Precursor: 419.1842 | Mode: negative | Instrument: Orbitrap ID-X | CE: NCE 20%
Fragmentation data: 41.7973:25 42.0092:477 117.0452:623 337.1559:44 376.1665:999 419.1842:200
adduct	[M-H]-
formula	C22H24N6O3
rdbe	14
smiles	COc1ccc(C2C(C(=O)NCc3nnnn3-c3ccccc3)CCC(=O)N2C)cc1
